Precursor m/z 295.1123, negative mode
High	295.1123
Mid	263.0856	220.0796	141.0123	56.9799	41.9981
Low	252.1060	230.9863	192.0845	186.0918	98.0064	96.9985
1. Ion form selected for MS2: [M-H]-
2. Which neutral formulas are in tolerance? C14H20N2O3S (+0.4 ppm), C14H17F5O (-1.3 ppm), C22H16O (-1.8 ppm), C17H16F4 (+2.6 ppm), C8H21N6O2PS (+3.9 ppm); 15 CHNOPSFCl formulas within 5 ppm
3. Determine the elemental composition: C14H20N2O3S
4. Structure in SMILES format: C1CCCCC(OC)(C(=O)Nc2csc(C(N)=O)c2)C1
5. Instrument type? Orbitrap ID-X
6. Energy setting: stepped or merged NCE 20/45/60
